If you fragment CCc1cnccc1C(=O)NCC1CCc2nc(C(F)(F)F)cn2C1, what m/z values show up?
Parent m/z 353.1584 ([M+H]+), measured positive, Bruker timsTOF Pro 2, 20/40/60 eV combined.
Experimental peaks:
| m/z | rel. int. |
|---|---|
| 78.0337 | 78 |
| 106.0655 | 291 |
| 134.0605 | 495 |
| 183.0735 | 122 |
| 203.0798 | 111 |
| 221.0896 | 55 |
| 333.1524 | 131 |
| 353.1594 | 999 |
CCS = 181.6
